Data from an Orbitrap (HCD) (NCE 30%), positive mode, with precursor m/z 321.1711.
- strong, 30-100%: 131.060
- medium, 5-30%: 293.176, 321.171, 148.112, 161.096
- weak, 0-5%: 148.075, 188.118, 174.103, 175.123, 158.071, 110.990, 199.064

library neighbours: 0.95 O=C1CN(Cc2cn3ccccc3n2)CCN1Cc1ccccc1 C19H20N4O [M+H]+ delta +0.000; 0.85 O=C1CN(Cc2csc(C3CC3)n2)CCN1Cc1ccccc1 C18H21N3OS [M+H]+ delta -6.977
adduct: [M+H]+
candidate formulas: C19H20N4O (+0.4 ppm), C11H21F5N4O (+0.8 ppm), C13H25ClF4N2 (-1.3 ppm), C17H25N2O2P (-4.8 ppm); 14 CHNOPSFCl formulas within 5 ppm
formula: C19H20N4O
neutral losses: CO (carbon monoxide) to 293.176
smiles: c1ccc2c(N3CCC(COc4cnccn4)CC3)ccnc2c1
